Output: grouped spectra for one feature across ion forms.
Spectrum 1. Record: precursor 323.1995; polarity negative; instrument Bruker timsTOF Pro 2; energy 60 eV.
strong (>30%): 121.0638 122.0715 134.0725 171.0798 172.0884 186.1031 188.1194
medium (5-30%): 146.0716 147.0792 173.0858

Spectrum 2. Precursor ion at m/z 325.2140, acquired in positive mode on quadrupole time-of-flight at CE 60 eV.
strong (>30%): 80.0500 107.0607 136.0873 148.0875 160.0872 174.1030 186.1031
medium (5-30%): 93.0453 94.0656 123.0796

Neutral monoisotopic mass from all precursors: 324.2068 from 323.1995 as [M-H]-; 324.2067 from 325.2140 as [M+H]+.
Question: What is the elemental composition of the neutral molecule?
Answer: C18H24N6
Question: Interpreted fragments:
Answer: from the [M+H]+ precursor, 186.1031 C11H12N3+; 174.1030 C10H12N3+; 148.0875 C8H10N3+; 136.0873 C7H10N3+; 107.0607 C6H7N2+
Question: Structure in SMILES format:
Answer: Cc1cnc(N2CC(c3nc(C4CC4)n[nH]3)C(C3CC3)C2)nc1C
